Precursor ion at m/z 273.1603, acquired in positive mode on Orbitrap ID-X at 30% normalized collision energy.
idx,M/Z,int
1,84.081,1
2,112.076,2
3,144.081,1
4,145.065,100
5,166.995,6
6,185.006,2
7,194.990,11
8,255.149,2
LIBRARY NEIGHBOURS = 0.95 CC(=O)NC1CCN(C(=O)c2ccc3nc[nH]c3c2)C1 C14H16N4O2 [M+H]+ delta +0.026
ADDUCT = [M+H]+
CANDIDATE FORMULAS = C16H20N2O2 (+2.0 ppm), C13H21FN2O3 (-2.2 ppm), C13H24ClF3 (+4.3 ppm); 9 CHNOPSFCl formulas within 5 ppm
FORMULA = C16H20N2O2
FRAGMENTS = 145.065 C10H9O+
SMILES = O=C(NC1CCCCNC1=O)c1ccc2c(c1)CCC2
